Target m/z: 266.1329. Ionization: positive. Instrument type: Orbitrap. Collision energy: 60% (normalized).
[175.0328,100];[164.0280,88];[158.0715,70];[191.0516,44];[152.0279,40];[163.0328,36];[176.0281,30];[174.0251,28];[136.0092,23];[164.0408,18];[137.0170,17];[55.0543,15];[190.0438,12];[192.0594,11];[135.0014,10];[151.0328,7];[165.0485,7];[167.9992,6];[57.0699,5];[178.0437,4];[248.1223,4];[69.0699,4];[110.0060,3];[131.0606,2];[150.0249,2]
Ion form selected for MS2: [M+H]+. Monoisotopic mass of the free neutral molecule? 265.1249. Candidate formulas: C8H14F3N7 (-2.5 ppm), C13H19N3OS (+2.8 ppm), C10H17F6N (-3.4 ppm), C12H21ClFNO2 (+4.3 ppm), C11H21FNO3P (+5.0 ppm); 9 CHNOPSFCl formulas within 5 ppm. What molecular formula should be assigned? C13H19N3OS. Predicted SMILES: C(C(O)CNc1ncnc2ccsc12)C(C)(C)C. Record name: 4,4-dimethyl-1-({thieno[3,2-d]pyrimidin-4-yl}amino)pentan-2-ol.
